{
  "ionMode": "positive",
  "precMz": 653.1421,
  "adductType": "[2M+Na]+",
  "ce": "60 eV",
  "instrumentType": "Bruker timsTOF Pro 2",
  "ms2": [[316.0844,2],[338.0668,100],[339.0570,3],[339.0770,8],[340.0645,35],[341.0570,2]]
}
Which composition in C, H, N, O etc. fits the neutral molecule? C16H14ClN3O2. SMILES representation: C1(=O)C2CC=CCC2C(=O)N1Cc1cn2cc(Cl)ccc2n1. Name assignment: 2-({6-chloroimidazo[1,2-a]pyridin-2-yl}methyl)-2,3,3a,4,7,7a-hexahydro-1H-isoindole-1,3-dione.
